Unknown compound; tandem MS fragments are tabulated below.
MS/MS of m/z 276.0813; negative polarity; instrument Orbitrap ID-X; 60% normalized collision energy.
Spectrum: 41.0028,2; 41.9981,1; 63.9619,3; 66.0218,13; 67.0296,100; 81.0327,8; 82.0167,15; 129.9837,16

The [M-H]- assignment implies a neutral mass of 276.0813 + 1.0073 = 277.0886 Da.
formula_candidates=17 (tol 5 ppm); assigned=C13H15N3O2S; error=+0.3 ppm; rdbe=8
Subformula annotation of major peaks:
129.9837 C3H2N2O2S-, loss of C10H12N
67.0296 C3H3N2-, loss of C10H11NO2S
66.0218 C3H2N2-, loss of C10H12NO2S
63.9619 O2S-, loss of C13H14N3
Annotation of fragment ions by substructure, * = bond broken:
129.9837 *S(=O)(=O)c1cn[nH]c1
67.0296 *c1cn[nH]c1
66.0218 *c1cn[nH]c1
Conclusion: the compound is c1n[nH]cc1S(=O)(=O)NC1CCCc2ccccc21, formula C13H15N3O2S.
